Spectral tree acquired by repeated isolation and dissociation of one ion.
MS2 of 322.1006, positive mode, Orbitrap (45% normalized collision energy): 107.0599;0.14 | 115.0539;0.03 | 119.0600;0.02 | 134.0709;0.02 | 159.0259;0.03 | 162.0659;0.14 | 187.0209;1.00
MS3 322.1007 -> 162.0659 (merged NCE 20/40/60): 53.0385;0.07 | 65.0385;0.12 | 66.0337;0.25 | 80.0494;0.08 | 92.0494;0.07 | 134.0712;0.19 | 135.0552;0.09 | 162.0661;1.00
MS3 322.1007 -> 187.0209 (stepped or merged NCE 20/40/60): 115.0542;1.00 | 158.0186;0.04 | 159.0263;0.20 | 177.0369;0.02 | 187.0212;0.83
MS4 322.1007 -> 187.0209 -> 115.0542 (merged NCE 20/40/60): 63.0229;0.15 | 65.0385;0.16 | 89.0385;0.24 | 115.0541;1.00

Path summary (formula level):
C18H16N3OS+ -(C10H8S)-> C8H8N3O+
C18H16N3OS+ -(C7H9N3)-> C11H7OS+
{"adduct": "[M+H]+", "formula": "C18H15N3OS", "smiles": "c1ncnc2c1CN(C(=O)c1ccc(-c3ccsc3)cc1)CC2"}
